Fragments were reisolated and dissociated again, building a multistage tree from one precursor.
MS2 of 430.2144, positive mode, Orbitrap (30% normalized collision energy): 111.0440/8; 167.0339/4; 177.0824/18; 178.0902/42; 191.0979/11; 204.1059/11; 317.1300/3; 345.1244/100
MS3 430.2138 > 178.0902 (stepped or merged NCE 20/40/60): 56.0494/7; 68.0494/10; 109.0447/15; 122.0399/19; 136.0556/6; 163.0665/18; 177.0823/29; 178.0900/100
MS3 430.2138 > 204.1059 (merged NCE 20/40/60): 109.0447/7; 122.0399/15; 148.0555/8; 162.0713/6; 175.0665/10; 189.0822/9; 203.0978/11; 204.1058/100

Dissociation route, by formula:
C23H29FN3O4+ -(C13H18NO4)-> C10H11FN2+
ADDUCT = [M+H]+
FORMULA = C23H28FN3O4
SMILES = O=C(COc1coc(CN2CCN(c3ccccc3F)CC2)cc1=O)NC1CCCC1
